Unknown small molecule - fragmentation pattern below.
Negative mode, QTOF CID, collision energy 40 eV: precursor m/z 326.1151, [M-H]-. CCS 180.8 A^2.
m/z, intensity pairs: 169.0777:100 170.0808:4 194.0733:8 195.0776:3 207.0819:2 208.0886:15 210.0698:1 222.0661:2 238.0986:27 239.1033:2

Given [M-H]-, one obtains M = 326.1151 + 1.0073 = 327.1224 Da.
The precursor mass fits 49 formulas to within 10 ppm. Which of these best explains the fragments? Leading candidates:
C10H17N9O2S -0.7 ppm, 100%
C17H17N3O4 +1.4 ppm, 100%
C11H18N7O3P +4.6 ppm, 100%
C10H14FN9O3 +6.2 ppm, 100%
Equal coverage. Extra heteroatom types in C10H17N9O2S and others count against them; C17H17N3O4 stands (+1.4 ppm, RDBE 11).
Main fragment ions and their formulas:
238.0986 C14H12N3O-, loss of C3H4O3
208.0886 C13H10N3-, loss of C4H6O4
194.0733 C12H8N3-, loss of C5H8O4
169.0777 C11H9N2-, loss of C6H7NO4
Q: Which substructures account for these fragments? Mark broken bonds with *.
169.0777 *c1cnc(-c2ccccc2)nc1C
Formula C17H17N3O4 - structure Cc1nc(-c2ccccc2)ncc1C(=O)N1CCOC(C(=O)O)C1.
